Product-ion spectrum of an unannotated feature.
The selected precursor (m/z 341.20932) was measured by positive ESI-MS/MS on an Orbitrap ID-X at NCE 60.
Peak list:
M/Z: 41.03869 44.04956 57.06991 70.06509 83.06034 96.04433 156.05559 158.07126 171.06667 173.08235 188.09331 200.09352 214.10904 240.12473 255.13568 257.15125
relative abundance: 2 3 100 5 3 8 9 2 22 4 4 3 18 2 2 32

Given [M+H]+, one obtains M = 341.20932 - 1.0073 = 340.2020 Da.
16 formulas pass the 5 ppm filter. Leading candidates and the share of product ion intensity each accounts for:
C15H33FN2OS2 +0.6 ppm, 86%
C18H24N6O +2.6 ppm, 100%
C14H29FN2O6 +3.2 ppm, 86%
Result: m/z 156.05559 explained (C9H6N3+, C18H24N6O); not explained (C14H29FN2O6).
The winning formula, C18H24N6O, shows a +2.6 ppm deviation and RDBE 10.
Explained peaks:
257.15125 C13H17N6+, loss of C5H8O
214.10904 C11H12N5+, loss of C7H13NO
188.09331 C9H10N5+, loss of C9H15NO
173.08235 C9H9N4+, loss of C9H16N2O
171.06667 C9H7N4+, loss of C9H18N2O
156.05559 C9H6N3+, loss of C9H19N3O
96.04433 C5H6NO+, loss of C13H19N5
70.06509 C4H8N+, loss of C14H17N5O
57.06991 C4H9+, loss of C14H16N6O; butyl cation
Which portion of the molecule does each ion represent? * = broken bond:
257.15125 *N1CCN(c2ccc(Nc3ccccn3)nn2)CC1
188.09331 *N(*)c1ccc(Nc2ccccn2)nn1
173.08235 *c1ccc(Nc2ccccn2)nn1
171.06667 *c1ccc(Nc2ccccn2)nn1
The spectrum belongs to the C18H24N6O compound CC(C)(C)C(=O)N1CCN(c2ccc(Nc3ccccn3)nn2)CC1.
